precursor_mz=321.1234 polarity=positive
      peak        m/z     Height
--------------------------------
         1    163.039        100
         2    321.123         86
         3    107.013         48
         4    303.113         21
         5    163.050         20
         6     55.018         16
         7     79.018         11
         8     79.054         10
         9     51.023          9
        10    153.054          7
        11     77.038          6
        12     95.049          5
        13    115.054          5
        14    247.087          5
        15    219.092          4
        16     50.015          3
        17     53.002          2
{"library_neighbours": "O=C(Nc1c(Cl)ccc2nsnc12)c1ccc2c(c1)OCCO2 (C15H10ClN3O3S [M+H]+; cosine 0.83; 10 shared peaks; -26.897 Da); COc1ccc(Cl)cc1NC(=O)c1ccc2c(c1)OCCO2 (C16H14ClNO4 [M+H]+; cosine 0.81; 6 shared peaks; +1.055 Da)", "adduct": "[M+H]+", "formula": "C19H16N2O3", "precursor_ion": "C19H17N2O3+", "smiles": "Cc1ccc2cccc(NC(=O)c3ccc4c(c3)OCCO4)c2n1", "name": "N-(2-methylquinolin-8-yl)-2,3-dihydro-1,4-benzodioxine-6-carboxamide", "instrument": "Orbitrap ID-X, MSn scans merged into one pseudo-MS2", "collision_energy": "stepped or merged NCE 15/20/30/40/60"}
